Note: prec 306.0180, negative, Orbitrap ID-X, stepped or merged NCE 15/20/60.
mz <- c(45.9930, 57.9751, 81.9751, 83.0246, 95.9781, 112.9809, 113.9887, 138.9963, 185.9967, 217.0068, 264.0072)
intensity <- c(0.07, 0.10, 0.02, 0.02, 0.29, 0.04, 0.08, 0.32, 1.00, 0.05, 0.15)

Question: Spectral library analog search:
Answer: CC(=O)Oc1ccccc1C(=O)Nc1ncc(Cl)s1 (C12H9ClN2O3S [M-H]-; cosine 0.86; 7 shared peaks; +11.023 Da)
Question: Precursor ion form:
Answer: [M-H]-
Question: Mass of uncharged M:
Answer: 307.0263
Question: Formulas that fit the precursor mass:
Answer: C15H14ClNS2 (-1.1 ppm), C14H10ClNO5 (+1.7 ppm), C12H9N3O5S (-3.3 ppm), C8H2F5N7O (+3.8 ppm), C9H11Cl2F4N3 (-4.4 ppm); 34 CHNOPSFCl formulas within 5 ppm
Question: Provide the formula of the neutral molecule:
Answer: C12H9N3O5S
Question: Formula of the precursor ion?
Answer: C12H8N3O5S-
Question: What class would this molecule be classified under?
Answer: Benzene and substituted derivatives / Benzoic acids and derivatives
Question: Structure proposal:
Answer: C(=O)(Nc1ncc([N+](=O)[O-])s1)c1ccccc1OC(C)=O
Question: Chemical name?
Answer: Nitazoxanide
